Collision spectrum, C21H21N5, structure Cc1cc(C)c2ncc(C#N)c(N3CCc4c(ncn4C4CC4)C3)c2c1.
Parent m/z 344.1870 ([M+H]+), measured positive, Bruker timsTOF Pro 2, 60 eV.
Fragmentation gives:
strong (>30%): 81.045 [C4H5N2+] 93.057 [C6H7N+] 94.053 [C5H6N2+] 119.061 [C7H7N2+] 135.092 [C8H11N2+] 194.072 [C12H8N3+] 195.080 [C12H9N3+] 210.103 [C13H12N3+]
medium (5-30%): 80.050 81.070 91.054 107.061 [C6H7N2+] 108.082 120.068 [C7H8N2+] 169.077 [C11H9N2+] 183.092 [C12H11N2+] 185.107 [C12H13N2+] 286.118 288.126 [C17H14N5+]
Collision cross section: 185.8
